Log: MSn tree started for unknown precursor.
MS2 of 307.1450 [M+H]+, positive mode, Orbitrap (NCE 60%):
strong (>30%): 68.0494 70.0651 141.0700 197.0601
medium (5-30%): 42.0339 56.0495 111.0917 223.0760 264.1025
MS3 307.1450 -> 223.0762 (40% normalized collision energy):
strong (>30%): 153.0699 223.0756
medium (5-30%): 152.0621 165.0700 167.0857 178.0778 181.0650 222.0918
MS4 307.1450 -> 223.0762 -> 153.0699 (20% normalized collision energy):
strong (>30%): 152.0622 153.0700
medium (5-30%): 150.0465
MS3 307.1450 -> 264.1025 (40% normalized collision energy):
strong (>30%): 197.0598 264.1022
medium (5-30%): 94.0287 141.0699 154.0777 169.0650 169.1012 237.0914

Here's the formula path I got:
C19H19N2O2+ -(C4H8N2)-> C15H11O2+
C19H19N2O2+ -(C2H5N)-> C17H14NO2+
Deduce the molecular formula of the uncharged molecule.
C19H18N2O2
Compound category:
Diazinanes / Piperazines
Tentative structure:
O=c1cc(N2CCNCC2)oc2c(-c3ccccc3)cccc12
